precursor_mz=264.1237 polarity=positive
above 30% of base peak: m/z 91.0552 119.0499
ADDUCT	[M+H]+
FORMULA	C14H17NO4
FRAGMENTS	119.0499 C8H7O+; 91.0552 C7H7+
NAME	4-hydroxy-1-(2-methylbenzoyl)piperidine-4-carboxylic acid
SMILES	Cc1ccccc1C(=O)N1CCC(O)(C(=O)O)CC1
INSTRUMENT	Bruker timsTOF Pro 2
COLLISION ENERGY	40 eV
CCS	158.7
